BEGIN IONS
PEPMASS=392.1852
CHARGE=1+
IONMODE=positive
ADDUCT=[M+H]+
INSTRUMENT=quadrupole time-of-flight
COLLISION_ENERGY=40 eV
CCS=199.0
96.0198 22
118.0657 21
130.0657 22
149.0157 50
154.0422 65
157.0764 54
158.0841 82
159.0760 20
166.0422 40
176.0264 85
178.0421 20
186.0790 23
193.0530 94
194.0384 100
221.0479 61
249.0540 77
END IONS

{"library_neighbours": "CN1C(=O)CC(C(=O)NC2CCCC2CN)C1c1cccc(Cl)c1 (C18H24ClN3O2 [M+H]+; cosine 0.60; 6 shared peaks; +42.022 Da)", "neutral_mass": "391.1775", "formula": "C19H26ClN5O2", "smiles": "CC(C)(C)n1cc(C(=O)NCC(c2ccccc2Cl)N2CCOCC2)nn1"}
